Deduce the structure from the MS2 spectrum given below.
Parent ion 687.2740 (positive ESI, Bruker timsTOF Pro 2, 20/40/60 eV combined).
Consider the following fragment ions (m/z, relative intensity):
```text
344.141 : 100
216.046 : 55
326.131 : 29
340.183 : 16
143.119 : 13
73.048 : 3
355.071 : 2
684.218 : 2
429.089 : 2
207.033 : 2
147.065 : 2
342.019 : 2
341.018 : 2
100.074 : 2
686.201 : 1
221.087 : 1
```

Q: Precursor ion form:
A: [2M+H]+
Q: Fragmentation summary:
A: 344.141 C18H19FN3O3+
Q: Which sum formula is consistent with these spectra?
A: C18H18FN3O3
Q: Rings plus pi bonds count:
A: 11
Q: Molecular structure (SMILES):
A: O=C1CCCC(CNC(=O)c2ccc(Oc3ccc(F)cc3)nc2)N1
